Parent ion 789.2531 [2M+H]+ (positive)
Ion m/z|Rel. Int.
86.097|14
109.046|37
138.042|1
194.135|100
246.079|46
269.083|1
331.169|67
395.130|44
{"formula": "C16H19FN6O3S", "rdbe": "10", "smiles": "CC(C)(C)C(NS(=O)(=O)Cc1ccc(F)cc1)c1nc(-c2nnc[nH]2)no1", "instrument": "Bruker timsTOF Pro 2", "collision_energy": "40 eV", "ccs": "261.5"}
